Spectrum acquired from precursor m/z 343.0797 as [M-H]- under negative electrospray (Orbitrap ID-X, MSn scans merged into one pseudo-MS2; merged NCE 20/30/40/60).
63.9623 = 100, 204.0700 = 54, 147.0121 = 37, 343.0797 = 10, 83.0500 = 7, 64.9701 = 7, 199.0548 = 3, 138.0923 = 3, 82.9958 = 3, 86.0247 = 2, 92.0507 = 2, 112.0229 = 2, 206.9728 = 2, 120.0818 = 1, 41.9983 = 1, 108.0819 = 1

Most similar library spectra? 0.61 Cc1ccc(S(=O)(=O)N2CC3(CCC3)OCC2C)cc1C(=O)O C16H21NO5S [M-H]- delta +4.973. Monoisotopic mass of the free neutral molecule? 344.0864. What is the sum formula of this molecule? C14H20N2O4S2. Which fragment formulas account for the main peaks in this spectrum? 204.0700 C8H14NO3S-, 147.0121 C5H7O3S-, 83.0500 C5H7O-, 64.9701 HO2S-, 63.9623 O2S-. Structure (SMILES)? N(Cc1cccs1)C(=O)N1CCOC2(CCS(=O)(=O)CC2)C1.
